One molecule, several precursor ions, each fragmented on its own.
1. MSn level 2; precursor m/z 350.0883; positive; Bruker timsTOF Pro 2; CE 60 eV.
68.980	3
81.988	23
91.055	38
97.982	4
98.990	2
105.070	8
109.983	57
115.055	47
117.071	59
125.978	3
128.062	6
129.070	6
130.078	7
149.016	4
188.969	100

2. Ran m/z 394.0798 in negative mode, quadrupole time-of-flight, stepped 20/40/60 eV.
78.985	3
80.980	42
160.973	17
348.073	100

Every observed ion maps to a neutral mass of 349.0810 from 350.0883 as [M+H]+, 349.0816 from 394.0798 as [M+HCOO]-.
- Best-fit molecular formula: C17H19NO3S2
- Note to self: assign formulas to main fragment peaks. from the [M+HCOO]- precursor, 348.073 C17H18NO3S2-; 160.973 C5H5O2S2-; 80.980 C4HS-
- What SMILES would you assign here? CS(=O)(=O)c1cc(C(=O)NCCC2CCc3ccccc32)cs1
- What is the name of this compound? N-[2-(2,3-dihydro-1H-inden-1-yl)ethyl]-5-methanesulfonylthiophene-3-carboxamide
